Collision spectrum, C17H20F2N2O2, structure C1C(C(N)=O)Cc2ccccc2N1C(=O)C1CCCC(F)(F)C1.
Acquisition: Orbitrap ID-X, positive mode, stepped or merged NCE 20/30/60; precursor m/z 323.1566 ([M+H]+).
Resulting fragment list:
323.1566[0.14] <C17H21F2N2O2+>|306.1301[0.13] <C17H18F2NO2+>|303.1504[0.53] <C17H20FN2O2+>|286.1241[0.04] <C17H17FNO2+>|258.1289[0.03] <C16H17FNO+>|177.1022[0.66] <C10H13N2O+>|
160.0756[0.89] <C10H10NO+>|147.0615[0.09] <C7H9F2O+>|142.0650[0.03] <C10H8N+>|132.0806[0.74] <C9H10N+>|119.0666[0.04] <C6H9F2+>|117.0571[0.03] <C8H7N+>|
99.0602[1.00] <C6H8F+>|95.0489[0.03] <C6H7O+>|79.0539[0.30] <C6H7+>|59.0289[0.03] <C3H4F+>|55.0540[0.06] <C4H7+>
